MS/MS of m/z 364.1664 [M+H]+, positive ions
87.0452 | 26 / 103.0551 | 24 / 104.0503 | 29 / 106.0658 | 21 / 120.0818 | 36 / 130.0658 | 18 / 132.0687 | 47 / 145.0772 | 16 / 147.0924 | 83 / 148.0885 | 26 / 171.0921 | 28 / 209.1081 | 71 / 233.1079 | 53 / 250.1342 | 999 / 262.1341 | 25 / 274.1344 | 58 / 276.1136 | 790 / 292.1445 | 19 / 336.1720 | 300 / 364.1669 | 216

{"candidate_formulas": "C13H23ClFN7O2 (+1.5 ppm), C10H24ClF2N7O3 (-1.6 ppm), C21H21N3O3 (+2.3 ppm), C11H28ClFN5O3P (-3.1 ppm); 68 CHNOPSFCl formulas within 10 ppm", "formula": "C21H21N3O3", "neutral_losses": "CO (carbon monoxide) to 336.1720", "groups": "amide, benzene ring, pyrazole", "smiles": "Cc1ccccc1-n1nc(-c2ccccc2)cc1NC(=O)C1COCCO1", "instrument": "Bruker timsTOF Pro 2", "collision_energy": "40 eV", "ccs": "190.4"}
